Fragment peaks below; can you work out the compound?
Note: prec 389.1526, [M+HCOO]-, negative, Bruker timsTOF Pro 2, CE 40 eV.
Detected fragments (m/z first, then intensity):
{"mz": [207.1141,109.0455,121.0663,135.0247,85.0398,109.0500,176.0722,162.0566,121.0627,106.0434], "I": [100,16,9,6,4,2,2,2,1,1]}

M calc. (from [M+HCOO]-): 389.1526 - 44.9982 = 344.1544 Da
Tolerance 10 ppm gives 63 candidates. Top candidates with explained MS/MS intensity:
C19H21FN2O3 +2.3 ppm, 100%
C15H20N8S +3.6 ppm, 100%
C17H18F2N6 -5.0 ppm, 100%
Tie-break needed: C19H21FN2O3 = C15H20N8S on fragment coverage. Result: C19H21FN2O3 (+2.3 ppm, RDBE 10).
Annotated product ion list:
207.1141 C11H15N2O2-, loss of C9H7FO3
135.0247 C8H4FO-, loss of C12H18N2O4
121.0663 C8H9O-, loss of C12H13FN2O4
109.0455 C7H6F-, loss of C13H16N2O5
85.0398 C3H5N2O-, loss of C17H17FO4
Correct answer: O=C(NCCNC(=O)Cc1ccc(F)cc1)c1ccc(OC)cc1C with formula C19H21FN2O3
